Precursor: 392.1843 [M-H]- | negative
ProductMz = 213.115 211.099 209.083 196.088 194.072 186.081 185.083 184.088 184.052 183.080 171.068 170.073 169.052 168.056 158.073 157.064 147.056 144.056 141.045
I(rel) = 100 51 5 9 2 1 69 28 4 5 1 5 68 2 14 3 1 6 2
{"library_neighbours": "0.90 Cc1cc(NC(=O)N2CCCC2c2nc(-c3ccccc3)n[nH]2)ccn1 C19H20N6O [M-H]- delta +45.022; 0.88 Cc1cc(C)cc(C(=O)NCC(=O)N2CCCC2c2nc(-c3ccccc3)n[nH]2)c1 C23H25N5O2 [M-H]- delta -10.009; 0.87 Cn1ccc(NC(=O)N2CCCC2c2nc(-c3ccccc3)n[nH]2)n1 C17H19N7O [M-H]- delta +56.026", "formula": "C20H23N7O2", "fragments": "213.115 C12H13N4-, 211.099 C12H11N4-, 185.083 C10H9N4-, 184.088 C11H10N3-, 169.052 C9H5N4-", "rdbe": "13", "smiles": "C1CC(c2nc(-c3ccccc3)n[nH]2)N(C(=O)c2cn(CC3(C)COC3)nn2)C1", "instrument": "Bruker timsTOF Pro 2", "collision_energy": "60 eV", "ccs": "208.8"}
